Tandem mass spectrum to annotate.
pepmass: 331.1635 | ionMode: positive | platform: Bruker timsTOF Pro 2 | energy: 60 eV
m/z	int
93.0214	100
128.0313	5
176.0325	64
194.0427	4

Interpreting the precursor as [M+H]+ gives M = 331.1635 - 1.0073, i.e. 330.1562 Da.
We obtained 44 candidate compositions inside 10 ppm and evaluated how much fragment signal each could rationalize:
C11H19FN8O3 -0.6 ppm, 100%
C12H23N6O3P -2.1 ppm, 100%
C16H21F3N2O2 +2.2 ppm, 100%
C13H23ClN6O2 -2.7 ppm, 100%
C14H18N8O2 +2.9 ppm, 100%
Coverage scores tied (C16H21F3N2O2, C14H18N8O2); formula set to C16H21F3N2O2 (+2.2 ppm, RDBE 6).
Given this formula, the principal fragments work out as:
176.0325 C7H5F3NO+, loss of C9H17NO
93.0214 C5H3NO+, loss of C11H19F3NO
Parts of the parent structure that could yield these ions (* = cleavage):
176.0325 *c1cccc(OCC(F)(F)F)n1
93.0214 *Oc1cccc(*)n1
Match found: C16H21F3N2O2 / CC1CCCC(C)N(C(=O)c2cccc(OCC(F)(F)F)n2)C1
